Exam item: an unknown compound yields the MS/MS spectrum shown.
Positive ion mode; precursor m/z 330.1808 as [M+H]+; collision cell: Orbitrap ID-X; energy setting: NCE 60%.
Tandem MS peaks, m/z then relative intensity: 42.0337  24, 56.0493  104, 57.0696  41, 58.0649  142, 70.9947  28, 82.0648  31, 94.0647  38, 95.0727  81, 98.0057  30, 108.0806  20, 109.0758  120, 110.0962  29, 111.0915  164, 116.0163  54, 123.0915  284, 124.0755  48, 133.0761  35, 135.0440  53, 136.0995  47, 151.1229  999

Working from [M+H]+: M = 330.1808 - 1.0073 = 329.1735 Da.
Candidate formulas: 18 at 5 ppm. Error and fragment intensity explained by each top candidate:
C18H23N3O3 -1.3 ppm, 95%
C13H24ClN7O +1.3 ppm, 95%
C12H24N7O2P +1.9 ppm, 95%
C11H23N9OS -3.4 ppm, 98%
Parsimony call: C18H23N3O3 (-1.3 ppm, RDBE 9) beats C11H23N9OS, which covers the fragments equally but needs more heteroatom kinds.
Observed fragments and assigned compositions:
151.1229 C9H15N2+, loss of C9H9NO3
123.0915 C7H11N2+, loss of C11H13NO3
111.0915 C6H11N2+, loss of C12H13NO3
109.0758 C6H9N2+, loss of C12H15NO3
58.0649 C3H8N+, loss of C15H16N2O3
It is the C18H23N3O3 compound drawn as CCC(NC(=O)Cc1cccc(C(=O)O)c1)c1c(C)nn(C)c1C.
